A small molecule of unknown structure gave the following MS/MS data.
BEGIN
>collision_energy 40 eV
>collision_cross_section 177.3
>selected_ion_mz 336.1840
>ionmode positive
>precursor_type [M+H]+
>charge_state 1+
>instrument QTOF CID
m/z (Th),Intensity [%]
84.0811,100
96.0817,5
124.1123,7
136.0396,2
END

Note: [M+H]+ assumed; M = 336.1840 - 1.0073 = 335.1767 Da.
Mass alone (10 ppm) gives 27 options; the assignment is C18H26ClN3O, error +0.8 ppm, RDBE 7.
Peak-by-peak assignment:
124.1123 C8H14N+, loss of C10H13ClN2O
96.0817 C6H10N+, loss of C12H17ClN2O
84.0811 C5H10N+, loss of C13H17ClN2O
Each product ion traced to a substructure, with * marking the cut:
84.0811 *CN1CCCC1
Candidate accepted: C(CC(=O)Nc1ccc(Cl)cc1)N1CCC(CN2CCCC2)C1, C18H26ClN3O.
